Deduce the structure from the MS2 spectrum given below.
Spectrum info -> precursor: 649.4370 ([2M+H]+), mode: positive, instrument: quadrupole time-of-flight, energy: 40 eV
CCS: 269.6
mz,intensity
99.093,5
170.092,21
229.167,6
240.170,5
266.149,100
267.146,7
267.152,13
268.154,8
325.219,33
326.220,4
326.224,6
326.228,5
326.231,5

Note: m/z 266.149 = C13H20N3O3+
Q: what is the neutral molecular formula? C16H28N4O3
Can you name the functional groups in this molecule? amide, imide, tertiary amine, urea, piperazine
Proposed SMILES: C(C(=O)NC(=O)NCCC)N1CCN(C(=O)C2CCCC2)CC1
Putative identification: 1-[2-(4-cyclopentanecarbonylpiperazin-1-yl)acetyl]-3-propylurea
